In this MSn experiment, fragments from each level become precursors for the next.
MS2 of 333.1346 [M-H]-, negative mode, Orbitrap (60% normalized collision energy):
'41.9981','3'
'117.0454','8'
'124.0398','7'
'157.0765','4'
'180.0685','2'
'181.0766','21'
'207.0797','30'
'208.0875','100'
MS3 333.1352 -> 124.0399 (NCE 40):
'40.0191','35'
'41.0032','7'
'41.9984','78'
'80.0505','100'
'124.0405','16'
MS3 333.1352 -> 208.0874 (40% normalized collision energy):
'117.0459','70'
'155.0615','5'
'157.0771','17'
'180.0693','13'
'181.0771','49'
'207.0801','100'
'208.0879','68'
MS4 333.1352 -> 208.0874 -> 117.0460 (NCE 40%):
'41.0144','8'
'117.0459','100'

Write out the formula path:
C19H17N4O2- -(C13H11N3)-> C6H6NO2-
C19H17N4O2- -(C6H7NO2)-> C13H10N3- -(C6H5N)-> C7H5N2-
Q: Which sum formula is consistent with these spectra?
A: C19H18N4O2
Q: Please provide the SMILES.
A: c1nc2ccccc2n1-c1ccc(NC(=O)CNC(=O)C2CC2)cc1
